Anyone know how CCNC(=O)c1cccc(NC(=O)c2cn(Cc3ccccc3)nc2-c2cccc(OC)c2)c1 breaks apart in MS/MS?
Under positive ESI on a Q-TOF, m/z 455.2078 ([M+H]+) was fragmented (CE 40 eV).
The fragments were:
mz 91.0552, abundance 100, ann C7H7+; mz 187.0879, abundance 4, ann C11H11N2O+; mz 201.0668, abundance 36, ann C11H9N2O2+; mz 263.1183, abundance 4, ann C17H15N2O+; mz 265.1348, abundance 5, ann C17H17N2O+; mz 291.1137, abundance 80, ann C18H15N2O2+; mz 320.1038, abundance 8, ann C18H14N3O3+; mz 410.1515, abundance 20, ann C25H20N3O3+
CCS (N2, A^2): 212.7
